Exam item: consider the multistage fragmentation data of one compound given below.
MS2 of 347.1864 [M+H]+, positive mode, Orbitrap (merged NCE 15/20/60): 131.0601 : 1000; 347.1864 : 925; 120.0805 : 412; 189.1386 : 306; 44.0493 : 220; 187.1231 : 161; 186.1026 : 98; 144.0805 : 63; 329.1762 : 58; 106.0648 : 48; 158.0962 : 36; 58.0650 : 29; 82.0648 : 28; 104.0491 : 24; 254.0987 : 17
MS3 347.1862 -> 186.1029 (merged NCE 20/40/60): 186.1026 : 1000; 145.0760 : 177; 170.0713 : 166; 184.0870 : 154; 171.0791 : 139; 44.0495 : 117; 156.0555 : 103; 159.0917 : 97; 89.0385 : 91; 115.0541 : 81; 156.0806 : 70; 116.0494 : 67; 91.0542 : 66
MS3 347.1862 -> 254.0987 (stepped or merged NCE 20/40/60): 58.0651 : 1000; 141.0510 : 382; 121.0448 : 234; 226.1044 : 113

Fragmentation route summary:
C21H23N4O+ -(C10H11NO)-> C11H12N3+
formula: C21H22N4O
smiles: O=C(Cc1ccc2[nH]ncc2c1)N1CC2CN(c3ccccc3)CC2C1
